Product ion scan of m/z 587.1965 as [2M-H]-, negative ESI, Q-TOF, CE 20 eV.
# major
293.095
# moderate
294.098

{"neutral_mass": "294.1016", "formula": "C14H15FN2O4"}
